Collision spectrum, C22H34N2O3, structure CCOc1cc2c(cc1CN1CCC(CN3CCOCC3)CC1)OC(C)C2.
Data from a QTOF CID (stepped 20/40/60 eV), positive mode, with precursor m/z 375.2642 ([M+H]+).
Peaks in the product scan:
S (above 30% of base peak) at m/z 191.1075 375.2647.
M (5-30%) at m/z 91.0547 119.0501 119.0863 121.0655 147.0813 163.0763 163.1125 288.1964.
W (below 5%) at m/z 135.0813 149.0604.
